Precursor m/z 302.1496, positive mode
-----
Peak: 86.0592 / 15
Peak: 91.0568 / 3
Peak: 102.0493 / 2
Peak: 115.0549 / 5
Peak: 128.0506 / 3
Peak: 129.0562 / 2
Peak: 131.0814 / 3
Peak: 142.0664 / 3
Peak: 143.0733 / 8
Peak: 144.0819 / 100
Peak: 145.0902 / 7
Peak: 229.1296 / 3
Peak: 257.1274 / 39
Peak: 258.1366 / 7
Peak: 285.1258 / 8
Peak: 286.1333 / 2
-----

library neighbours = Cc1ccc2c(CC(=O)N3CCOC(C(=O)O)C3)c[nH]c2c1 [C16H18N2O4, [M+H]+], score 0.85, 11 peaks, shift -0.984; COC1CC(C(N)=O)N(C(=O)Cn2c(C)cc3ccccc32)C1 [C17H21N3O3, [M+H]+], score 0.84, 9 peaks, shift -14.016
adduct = [M+H]+
formula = C16H19N3O3
neutral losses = H3N (ammonia) to 285.1258
smiles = N(C(=O)Cc1c[nH]c2cc(C)ccc12)C1(C(N)=O)CCOC1
name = 3-[2-(6-methyl-1H-indol-3-yl)acetamido]oxolane-3-carboxamide
instrument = Bruker timsTOF Pro 2
collision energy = stepped 20/40/60 eV
ccs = 168.2
